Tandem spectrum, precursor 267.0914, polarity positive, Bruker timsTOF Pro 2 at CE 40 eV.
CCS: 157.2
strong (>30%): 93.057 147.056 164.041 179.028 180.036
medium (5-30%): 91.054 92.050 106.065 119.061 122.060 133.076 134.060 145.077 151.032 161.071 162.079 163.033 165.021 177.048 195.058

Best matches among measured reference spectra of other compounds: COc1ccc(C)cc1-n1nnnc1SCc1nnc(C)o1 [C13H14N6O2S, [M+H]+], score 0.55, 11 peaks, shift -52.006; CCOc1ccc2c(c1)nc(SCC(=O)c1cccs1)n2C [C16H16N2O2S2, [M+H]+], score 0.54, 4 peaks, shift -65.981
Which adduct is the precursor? [M+H]+
Neutral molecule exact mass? 266.0837
Possible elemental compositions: C11H11F5N2 (-0.4 ppm), C9H8F2N8 (+0.5 ppm), C11H14N4O2S (+1.4 ppm), C6H15ClN8S (+4.6 ppm), C10H16ClF5 (-7.3 ppm); 24 CHNOPSFCl formulas within 10 ppm
Identify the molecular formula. C11H14N4O2S
Identify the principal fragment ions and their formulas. 91.054 C7H7+
Structure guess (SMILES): COc1ccc(C)cc1-n1nnnc1SCCO
